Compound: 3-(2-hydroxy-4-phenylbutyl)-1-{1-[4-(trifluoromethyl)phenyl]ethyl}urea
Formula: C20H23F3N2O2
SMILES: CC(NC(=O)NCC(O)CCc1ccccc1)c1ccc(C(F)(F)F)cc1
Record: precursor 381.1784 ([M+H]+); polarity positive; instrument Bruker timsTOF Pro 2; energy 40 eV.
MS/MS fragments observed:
91.055 (147), 105.071 (65), 116.063 (30, C9H8+), 129.071 (43), 131.086 (999), 148.113 (38), 153.052 (23), 173.058 (47, C9H8F3+)
CCS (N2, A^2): 187.5
